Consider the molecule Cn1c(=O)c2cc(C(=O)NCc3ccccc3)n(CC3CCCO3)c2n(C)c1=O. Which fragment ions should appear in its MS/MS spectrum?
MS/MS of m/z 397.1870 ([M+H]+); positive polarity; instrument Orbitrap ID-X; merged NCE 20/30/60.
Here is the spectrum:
m/z (Th) | Intensity | label
264.134 | 100 | C13H18N3O3+
397.187 | 20 | C21H25N4O4+
290.114 | 16 | C14H16N3O4+
180.077 | 16 | C8H10N3O2+
91.054 | 14 | C7H7+
43.018 | 11 | C2H3O+
207.113 | 9 | 
95.013 | 9 | 
224.067 | 8 | 
329.095 | 6 | 
85.065 | 6 | C5H9O+
67.054 | 5 | C5H7+
